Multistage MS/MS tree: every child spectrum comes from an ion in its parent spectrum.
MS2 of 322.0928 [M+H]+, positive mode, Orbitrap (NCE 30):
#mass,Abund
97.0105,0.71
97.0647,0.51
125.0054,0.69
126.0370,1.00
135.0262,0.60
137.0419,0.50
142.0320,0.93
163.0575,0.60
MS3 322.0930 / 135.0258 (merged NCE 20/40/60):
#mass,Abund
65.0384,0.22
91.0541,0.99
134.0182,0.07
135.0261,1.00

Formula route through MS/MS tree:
C16H20NO2S2+, minus C8H13NO2S gives C8H7S+
{"formula": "C16H19NO2S2", "smiles": "O=C(Cc1cccs1)NCC1(c2cccs2)CCOCC1"}
